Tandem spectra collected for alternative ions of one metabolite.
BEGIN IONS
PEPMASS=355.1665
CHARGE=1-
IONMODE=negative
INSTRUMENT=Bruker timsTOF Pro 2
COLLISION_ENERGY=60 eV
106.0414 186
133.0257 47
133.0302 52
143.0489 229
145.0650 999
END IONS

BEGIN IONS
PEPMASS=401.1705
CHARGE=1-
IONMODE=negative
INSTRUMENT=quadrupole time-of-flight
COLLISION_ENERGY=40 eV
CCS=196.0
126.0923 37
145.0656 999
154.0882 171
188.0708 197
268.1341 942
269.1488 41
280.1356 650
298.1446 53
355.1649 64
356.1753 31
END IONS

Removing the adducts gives 356.1738 from 355.1665 as [M-H]-, 356.1723 from 401.1705 as [M+HCOO]-.
1. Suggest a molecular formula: C20H24N2O4
2. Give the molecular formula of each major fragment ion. from the [M+HCOO]- precursor, 280.1356 C18H18NO2-; 268.1341 C17H18NO2-; 188.0708 C11H10NO2-; 154.0882 C8H12NO2-; 145.0656 C10H9O-
3. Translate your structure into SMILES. CCc1oc2ccccc2c1C(=O)N1CC2COCCC2(C(=O)NC)C1
